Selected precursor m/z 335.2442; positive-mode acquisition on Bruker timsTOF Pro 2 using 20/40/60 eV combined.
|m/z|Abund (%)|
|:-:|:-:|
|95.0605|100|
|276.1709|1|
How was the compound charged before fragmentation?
[M+H]+
What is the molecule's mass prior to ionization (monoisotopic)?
334.2369
Top-ranked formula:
C18H30N4O2
Interpreted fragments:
95.0605 C5H7N2+
Degree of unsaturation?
6
Canonical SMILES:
CC(C)N(Cc1cnn(C)c1)C(=O)CNC(=O)CC1CCCCC1
